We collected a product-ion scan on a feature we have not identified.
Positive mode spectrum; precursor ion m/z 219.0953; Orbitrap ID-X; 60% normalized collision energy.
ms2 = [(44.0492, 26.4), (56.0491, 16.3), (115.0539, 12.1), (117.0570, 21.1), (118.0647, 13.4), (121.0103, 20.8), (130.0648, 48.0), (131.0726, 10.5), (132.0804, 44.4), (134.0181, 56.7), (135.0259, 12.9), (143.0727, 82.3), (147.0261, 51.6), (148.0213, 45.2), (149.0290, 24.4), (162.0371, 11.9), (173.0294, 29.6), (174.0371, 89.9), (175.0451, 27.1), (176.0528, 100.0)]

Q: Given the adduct [M+H]+, what is the neutral mass? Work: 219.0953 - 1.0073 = 218.0880 Da.
A 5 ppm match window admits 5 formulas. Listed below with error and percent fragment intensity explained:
C6H13F3N2O3 +0.9 ppm, 51%
C12H14N2S +1.2 ppm, 100%
C11H16ClFO +3.0 ppm, 0%
C10H16FO2P +3.8 ppm, 0%
C9H15FN2OS -4.1 ppm, 13%
C12H14N2S is favoured by the fragmentation data (+1.2 ppm; RDBE 7).
Assign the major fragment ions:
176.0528 C10H10NS+, loss of C2H5N
174.0371 C10H8NS+, loss of C2H7N
148.0213 C8H6NS+, loss of C4H9N
147.0261 C9H7S+, loss of C3H8N2
134.0181 C8H6S+, loss of C4H9N2
Observed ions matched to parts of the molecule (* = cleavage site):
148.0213 *N(*)c1cccc2sccc12
134.0181 *c1cccc2sccc12
Pretty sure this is c1cc(N2CCNCC2)c2ccsc2c1 - formula checks out as C12H14N2S.
